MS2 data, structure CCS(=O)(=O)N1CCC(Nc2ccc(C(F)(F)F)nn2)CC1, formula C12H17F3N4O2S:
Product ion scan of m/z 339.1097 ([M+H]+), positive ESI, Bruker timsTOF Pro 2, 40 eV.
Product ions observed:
	82.066 -> 67 = C5H8N+
	83.074 -> 57 = C5H9N+
	84.082 -> 1000 = C5H10N+
	112.113 -> 91
	122.028 -> 342 = C3H8NO2S+
	144.037 -> 73
	164.044 -> 349 = C5H5F3N3+
	176.074 -> 134 = C7H14NO2S+
Collision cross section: 169.8
